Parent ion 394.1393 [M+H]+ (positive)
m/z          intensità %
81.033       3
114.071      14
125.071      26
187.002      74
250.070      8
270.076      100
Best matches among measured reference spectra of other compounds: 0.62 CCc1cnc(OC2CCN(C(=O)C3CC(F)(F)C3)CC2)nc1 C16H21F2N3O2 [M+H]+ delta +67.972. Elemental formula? C19H21F2N3O2S. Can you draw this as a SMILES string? Cc1cc(OC2CCCN(C(=O)c3ccccc3SC(F)F)C2)nc(C)n1. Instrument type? Orbitrap ID-X. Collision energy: 30% (normalized).
